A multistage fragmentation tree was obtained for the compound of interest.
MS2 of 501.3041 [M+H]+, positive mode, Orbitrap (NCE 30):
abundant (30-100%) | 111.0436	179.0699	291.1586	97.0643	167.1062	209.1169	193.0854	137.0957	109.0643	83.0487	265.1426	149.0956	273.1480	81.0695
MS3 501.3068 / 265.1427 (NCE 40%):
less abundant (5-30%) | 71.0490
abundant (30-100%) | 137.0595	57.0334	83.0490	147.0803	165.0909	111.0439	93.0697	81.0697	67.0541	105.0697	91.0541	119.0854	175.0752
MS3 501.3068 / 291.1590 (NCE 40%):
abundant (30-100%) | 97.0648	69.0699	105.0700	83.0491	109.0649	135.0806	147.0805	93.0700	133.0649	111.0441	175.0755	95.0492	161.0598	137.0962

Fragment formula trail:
C26H45O9+, minus C11H24O5 gives C15H21O4+
C26H45O9+, minus C9H22O5 gives C17H23O4+
{"formula": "C26H44O9", "np_class": "Polyketides; Linear polyketides; Open-chain polyketides", "name": "Mupirocin", "smiles": "CC(=CC(=O)OCCCCCCCCC(=O)O)CC1OCC(CC2OC2C(C)C(C)O)C(O)C1O", "main_genus": "Pseudomonas"}
